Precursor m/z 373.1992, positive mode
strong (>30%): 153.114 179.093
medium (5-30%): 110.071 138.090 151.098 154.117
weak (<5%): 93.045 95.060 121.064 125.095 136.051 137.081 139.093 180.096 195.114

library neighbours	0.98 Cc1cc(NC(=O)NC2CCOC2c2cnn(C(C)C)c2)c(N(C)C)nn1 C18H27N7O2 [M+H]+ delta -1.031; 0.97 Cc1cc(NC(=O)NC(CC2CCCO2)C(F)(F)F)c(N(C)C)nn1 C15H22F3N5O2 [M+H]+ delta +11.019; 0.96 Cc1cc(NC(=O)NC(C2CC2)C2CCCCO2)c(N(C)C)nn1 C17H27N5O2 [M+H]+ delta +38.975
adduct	[M+H]+
formula	C18H24N6O3
rdbe	10
smiles	COc1ccc(C2OCCC2NC(=O)Nc2cc(C)nnc2N(C)C)cn1
instrument	Bruker timsTOF Pro 2
collision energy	40 eV
ccs	183.7
